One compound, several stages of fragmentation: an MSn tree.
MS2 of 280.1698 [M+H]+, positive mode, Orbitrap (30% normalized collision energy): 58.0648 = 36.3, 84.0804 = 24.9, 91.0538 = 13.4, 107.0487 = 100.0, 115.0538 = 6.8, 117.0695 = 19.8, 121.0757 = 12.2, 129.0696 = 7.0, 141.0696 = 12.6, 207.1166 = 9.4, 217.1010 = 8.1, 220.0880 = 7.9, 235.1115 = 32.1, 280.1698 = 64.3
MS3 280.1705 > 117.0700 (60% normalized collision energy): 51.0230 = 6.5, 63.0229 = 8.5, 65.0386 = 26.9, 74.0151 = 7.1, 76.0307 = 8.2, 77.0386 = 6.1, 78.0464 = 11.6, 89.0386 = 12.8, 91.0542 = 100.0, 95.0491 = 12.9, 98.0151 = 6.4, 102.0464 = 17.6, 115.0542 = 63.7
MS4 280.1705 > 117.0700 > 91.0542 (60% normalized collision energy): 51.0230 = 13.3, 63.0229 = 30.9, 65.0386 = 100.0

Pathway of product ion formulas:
C19H22NO+ -(C10H13NO)-> C9H9+ -(C2H2)-> C7H7+
FORMULA: C19H21NO
NAME: doxepin
SMILES: CN(C)CCC=C1c2ccccc2COc2ccccc21
